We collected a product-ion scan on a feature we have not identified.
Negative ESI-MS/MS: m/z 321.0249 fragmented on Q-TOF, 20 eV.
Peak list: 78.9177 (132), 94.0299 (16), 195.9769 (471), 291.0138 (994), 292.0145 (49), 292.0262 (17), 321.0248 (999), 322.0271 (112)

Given [M-H]-, one obtains M = 321.0249 + 1.0073 = 322.0322 Da.
Allowing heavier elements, C14H15BrN2O2 fits at +1.5 ppm (RDBE 8).
Given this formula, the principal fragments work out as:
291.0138 C13H12BrN2O-, loss of formaldehyde (CH2O)
195.9769 C8H7BrN-, loss of C6H7NO2
78.9177 Br-, loss of C14H14N2O2; bromide
Observed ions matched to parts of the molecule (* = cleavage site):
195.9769 *c1cc(Br)cnc1C1CC1
On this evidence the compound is 5-bromo-2-cyclopropyl-N-[(1R,5S,6R)-3-oxabicyclo[3.1.0]hexan-6-yl]pyridine-3-carboxamide (C14H15BrN2O2), SMILES O=C(NC1C2COCC21)c1cc(Br)cnc1C1CC1.
